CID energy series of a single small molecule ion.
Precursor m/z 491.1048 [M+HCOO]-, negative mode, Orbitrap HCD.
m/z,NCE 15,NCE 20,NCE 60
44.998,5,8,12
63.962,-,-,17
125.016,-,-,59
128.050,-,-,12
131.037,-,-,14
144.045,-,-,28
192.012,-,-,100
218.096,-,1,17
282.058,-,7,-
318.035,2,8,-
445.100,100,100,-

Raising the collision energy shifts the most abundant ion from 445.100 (C22H22ClN2O4S-) to 192.012 (C9H6NO2S-).
Fragments	445.100 C22H22ClN2O4S-; 192.012 C9H6NO2S-; 128.050 C9H6N-; 63.962 O2S-
Formula	C22H23ClN2O4S
Smiles	c1(S(=O)(=O)Cc2ccccc2Cl)cn(CC(=O)NCC2CCCO2)c2ccccc12
